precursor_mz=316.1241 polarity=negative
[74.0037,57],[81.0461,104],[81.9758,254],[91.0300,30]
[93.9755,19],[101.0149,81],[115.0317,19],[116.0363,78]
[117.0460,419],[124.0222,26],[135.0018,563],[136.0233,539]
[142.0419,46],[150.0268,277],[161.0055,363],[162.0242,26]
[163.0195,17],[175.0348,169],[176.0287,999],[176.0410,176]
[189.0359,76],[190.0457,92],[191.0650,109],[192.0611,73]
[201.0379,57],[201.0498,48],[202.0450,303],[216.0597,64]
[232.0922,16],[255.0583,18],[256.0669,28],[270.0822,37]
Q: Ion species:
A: [M-H]-
Q: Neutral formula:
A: C15H19N5OS
Q: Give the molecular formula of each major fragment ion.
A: 202.0450 C10H8N3S-, 176.0410 C9H8N2S-, 176.0287 C8H6N3S-, 175.0348 C9H7N2S-, 150.0268 C7H6N2S-
Q: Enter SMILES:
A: CCc1cc2c(NC(CO)c3ccnn3C)nc(C)nc2s1
Q: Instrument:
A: Bruker timsTOF Pro 2
Q: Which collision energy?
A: 60 eV
Q: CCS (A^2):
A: 178.0
